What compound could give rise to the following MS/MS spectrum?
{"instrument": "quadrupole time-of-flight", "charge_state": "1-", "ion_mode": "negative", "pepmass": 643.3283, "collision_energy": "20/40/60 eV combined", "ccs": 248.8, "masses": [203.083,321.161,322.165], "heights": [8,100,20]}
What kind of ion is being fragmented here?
[2M-H]-
What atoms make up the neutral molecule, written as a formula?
C20H22N2O2
Report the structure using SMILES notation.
Cc1ccccc1C1CC(N(C(=O)c2cncc(O)c2)C2CC2)C1
